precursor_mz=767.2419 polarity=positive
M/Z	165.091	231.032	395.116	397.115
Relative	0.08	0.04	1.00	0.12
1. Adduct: [2M+Na]+
2. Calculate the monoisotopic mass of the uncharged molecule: 372.1256
3. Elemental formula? C18H20N4O3S
4. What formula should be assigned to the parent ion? C36H40N8NaO6S2+
5. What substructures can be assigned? amide; methoxy; benzene ring; pyrazole; thiazole
6. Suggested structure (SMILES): COc1ccc(C(C)NC(=O)c2cnc(-c3cnn(C)c3)s2)c(OC)c1
7. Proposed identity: N-[1-(2,4-dimethoxyphenyl)ethyl]-2-(1-methyl-1H-pyrazol-4-yl)-1,3-thiazole-5-carboxamide
8. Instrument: Bruker timsTOF Pro 2
9. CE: 40 eV
10. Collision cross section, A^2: 269.1
